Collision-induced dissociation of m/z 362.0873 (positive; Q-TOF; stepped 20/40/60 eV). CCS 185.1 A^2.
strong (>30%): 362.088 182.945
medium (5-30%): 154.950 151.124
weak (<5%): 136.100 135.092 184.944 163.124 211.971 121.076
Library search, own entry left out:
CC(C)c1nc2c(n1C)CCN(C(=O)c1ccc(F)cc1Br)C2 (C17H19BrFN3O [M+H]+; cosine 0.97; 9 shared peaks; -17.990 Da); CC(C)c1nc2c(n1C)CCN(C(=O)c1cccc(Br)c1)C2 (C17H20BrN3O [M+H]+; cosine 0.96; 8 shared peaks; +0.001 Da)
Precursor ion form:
[M+H]+
Chemical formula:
C17H20BrN3O
Annotate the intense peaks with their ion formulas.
182.945 C7H4BrO+, 154.950 C6H4Br+, 151.124 C9H15N2+
Substructures:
amide; benzene ring; imidazole; aryl bromide
2D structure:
CC(C)c1nc2c(n1C)CCN(C(=O)c1ccc(Br)cc1)C2
